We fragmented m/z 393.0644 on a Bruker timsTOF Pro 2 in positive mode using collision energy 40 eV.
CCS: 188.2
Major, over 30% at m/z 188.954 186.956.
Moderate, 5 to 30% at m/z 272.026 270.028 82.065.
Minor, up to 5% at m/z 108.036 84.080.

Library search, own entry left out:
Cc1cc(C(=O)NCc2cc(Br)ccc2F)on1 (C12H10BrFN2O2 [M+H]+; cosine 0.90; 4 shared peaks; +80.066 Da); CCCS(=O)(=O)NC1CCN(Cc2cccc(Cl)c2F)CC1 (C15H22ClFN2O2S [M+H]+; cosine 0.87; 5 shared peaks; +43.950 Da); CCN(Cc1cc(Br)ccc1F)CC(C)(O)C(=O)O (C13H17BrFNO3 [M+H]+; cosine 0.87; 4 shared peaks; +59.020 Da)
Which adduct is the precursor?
[M+H]+
Proposed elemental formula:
C15H22BrFN2O2S
Calc. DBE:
5
Any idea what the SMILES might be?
C(c1ccc(F)c(Br)c1)N1CCC(NS(=O)(=O)CCC)CC1
Identified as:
N-{1-[(3-bromo-4-fluorophenyl)methyl]piperidin-4-yl}propane-1-sulfonamide
